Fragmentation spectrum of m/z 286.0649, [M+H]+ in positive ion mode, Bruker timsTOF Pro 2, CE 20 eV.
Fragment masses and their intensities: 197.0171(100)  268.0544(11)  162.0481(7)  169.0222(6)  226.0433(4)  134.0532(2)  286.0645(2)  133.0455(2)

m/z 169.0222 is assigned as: C9H7ClF+. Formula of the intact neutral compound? C13H13ClFNO3. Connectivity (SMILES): O=C(O)CCNC(=O)C1CC1c1c(F)cccc1Cl.
